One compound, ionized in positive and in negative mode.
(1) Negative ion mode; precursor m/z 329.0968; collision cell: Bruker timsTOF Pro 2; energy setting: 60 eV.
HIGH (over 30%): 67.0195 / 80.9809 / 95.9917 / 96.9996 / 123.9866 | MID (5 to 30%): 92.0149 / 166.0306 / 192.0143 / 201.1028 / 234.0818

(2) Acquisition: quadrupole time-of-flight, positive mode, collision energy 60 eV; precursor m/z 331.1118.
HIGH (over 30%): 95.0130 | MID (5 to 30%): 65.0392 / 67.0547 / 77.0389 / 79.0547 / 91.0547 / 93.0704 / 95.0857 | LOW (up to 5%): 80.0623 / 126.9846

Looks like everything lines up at 330.1041 from 329.0968 as [M-H]-; 330.1045 from 331.1118 as [M+H]+ neutral.
FORMULA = C17H18N2O3S
FRAGMENTS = from the [M-H]- precursor, 123.9866 C5H2NOS-; 96.9996 C4H3NS-; 95.9917 C4H2NS-; 80.9809 C4HS-; 67.0195 C4H3O-
NAME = N-{5-[(dicyclopropylmethyl)carbamoyl]thiophen-2-yl}furan-2-carboxamide
SMILES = O=C(Nc1ccc(C(=O)NC(C2CC2)C2CC2)s1)c1ccco1
